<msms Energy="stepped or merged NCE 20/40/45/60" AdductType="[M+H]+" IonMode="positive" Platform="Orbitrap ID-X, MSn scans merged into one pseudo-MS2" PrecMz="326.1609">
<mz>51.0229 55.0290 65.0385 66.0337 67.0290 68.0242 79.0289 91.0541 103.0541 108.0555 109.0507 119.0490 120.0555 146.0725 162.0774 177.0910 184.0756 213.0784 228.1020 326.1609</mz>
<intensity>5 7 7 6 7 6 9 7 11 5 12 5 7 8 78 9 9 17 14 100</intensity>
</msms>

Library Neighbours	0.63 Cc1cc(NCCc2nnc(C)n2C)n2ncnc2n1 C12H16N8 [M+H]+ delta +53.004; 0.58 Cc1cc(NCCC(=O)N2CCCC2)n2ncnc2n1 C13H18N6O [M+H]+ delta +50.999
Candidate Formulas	C17H19N5O2 (-0.8 ppm), C9H21ClFN9O (-1.7 ppm), C11H25Cl2N7 (-3.8 ppm), C14H25F2NO3S (+4.0 ppm), C14H20FN5O3 (-4.3 ppm); 15 CHNOPSFCl formulas within 5 ppm
Formula	C17H19N5O2
Fragments	177.0910 C11H13O2+, 162.0774 C7H8N5+, 146.0725 C10H10O+, 103.0541 C8H7+, 91.0541 C7H7+
Diagnostic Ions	91.0541 = benzyl/tropylium
Groups	methoxy, benzene ring, pyrimidine
Smiles	c1(C)cc(N2CCc3cc(OC)c(OC)cc3C2)n2ncnc2n1
